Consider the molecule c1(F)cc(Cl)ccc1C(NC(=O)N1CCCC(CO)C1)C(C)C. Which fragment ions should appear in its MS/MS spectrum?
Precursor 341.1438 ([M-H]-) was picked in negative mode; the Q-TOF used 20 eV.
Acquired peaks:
126.9945,0.02 / 126.9974,0.02 / 128.9922,0.03 / 206.0381,0.25 / 207.0460,0.17 / 321.1380,1.00 / 323.1303,0.03 / 341.1432,0.24
